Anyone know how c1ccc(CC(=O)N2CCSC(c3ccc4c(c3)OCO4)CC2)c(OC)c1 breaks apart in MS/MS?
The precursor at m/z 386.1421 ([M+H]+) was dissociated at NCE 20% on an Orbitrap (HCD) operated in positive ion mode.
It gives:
90.0369 6 C3H8NS+
131.0489 17 C9H7O+
149.0595 3 C9H9O2+
161.0596 100 C10H9O2+
178.0862 10 C10H12NO2+
204.1021 7 C12H14NO2+
238.0899 51 C12H16NO2S+
386.1425 7 C21H24NO4S+
